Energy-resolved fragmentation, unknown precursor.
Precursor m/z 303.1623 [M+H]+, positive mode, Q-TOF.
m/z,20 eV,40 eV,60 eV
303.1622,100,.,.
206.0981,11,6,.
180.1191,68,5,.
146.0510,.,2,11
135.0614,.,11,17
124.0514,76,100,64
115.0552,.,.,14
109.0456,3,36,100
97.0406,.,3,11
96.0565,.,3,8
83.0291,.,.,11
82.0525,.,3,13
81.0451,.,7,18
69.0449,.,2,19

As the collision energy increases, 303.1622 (C16H20FN4O+) gives way to 109.0456 (C7H6F+) as the dominant ion.
1. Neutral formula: C16H19FN4O
2. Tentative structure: Cn1cc(NC(=O)N2CCCC2Cc2ccc(F)cc2)cn1
